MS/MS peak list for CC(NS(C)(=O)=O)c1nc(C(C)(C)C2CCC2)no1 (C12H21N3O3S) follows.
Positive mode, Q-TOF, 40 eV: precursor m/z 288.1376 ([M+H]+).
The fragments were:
94.066	5
96.069	6	C5H8N2+
111.092	22	C6H11N2+
122.028	19	C3H8NO2S+
122.097	4
139.124	100	C8H15N2+
140.108	3
165.140	4
CCS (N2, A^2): 162.6
